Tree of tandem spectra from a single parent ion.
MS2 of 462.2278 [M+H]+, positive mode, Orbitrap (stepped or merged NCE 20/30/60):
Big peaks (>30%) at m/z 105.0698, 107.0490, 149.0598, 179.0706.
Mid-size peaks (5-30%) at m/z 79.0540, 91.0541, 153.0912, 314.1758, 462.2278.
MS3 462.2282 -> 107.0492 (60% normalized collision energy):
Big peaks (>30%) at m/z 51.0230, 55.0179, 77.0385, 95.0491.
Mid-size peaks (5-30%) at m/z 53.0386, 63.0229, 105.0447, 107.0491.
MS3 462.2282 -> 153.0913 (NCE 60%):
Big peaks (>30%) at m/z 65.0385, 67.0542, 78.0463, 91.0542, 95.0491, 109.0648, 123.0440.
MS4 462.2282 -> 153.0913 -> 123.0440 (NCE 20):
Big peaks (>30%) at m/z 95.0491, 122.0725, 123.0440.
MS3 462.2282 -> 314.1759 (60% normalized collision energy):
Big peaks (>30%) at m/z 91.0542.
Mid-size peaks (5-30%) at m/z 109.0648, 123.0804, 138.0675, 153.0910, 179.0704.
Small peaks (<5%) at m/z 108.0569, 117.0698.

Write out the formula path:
C28H32NO5+ -(C21H25NO4)-> C7H7O+
C28H32NO5+ -(C19H19NO3)-> C9H13O2+ -(C2H6)-> C7H7O2+
C28H32NO5+ -(C9H8O2)-> C19H24NO3+
FORMULA: C28H31NO5
SMILES: COc1cc(C(=O)N(CCCc2ccccc2)Cc2ccc(CC(=O)O)cc2)cc(OC)c1C
